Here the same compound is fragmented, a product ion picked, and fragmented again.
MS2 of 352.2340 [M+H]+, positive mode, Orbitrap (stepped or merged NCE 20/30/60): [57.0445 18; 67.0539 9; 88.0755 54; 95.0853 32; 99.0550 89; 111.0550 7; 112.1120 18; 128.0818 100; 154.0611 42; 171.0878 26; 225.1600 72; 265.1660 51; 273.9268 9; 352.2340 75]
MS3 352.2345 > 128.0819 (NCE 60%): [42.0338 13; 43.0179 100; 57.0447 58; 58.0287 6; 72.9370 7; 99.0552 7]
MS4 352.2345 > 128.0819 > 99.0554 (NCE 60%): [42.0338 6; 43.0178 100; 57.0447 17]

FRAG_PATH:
C17H30N5O3+ -(C12H20N2O2)-> C5H10N3O+ -(CH3N)-> C4H7N2O+
Formula	C17H29N5O3
Smiles	Cc1noc(CCNC(=O)NCC2(N3CCOCC3)CCCCC2)n1
